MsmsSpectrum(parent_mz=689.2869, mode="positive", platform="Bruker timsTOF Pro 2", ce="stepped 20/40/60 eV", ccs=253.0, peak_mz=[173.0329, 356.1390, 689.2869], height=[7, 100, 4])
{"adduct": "[2M+Na]+", "neutral_mass": "333.1489", "formula": "C17H20FN3O3", "precursor_ion": "C34H40F2N6NaO6+", "groups": "amide; benzene ring; aryl fluoride", "name": "N-{[3-fluoro-4-(propan-2-yloxy)phenyl]methyl}-5,6-dimethyl-3-oxo-3,4-dihydropyrazine-2-carboxamide", "smiles": "N(Cc1ccc(OC(C)C)c(F)c1)C(=O)c1nc(C)c(C)[nH]c1=O"}
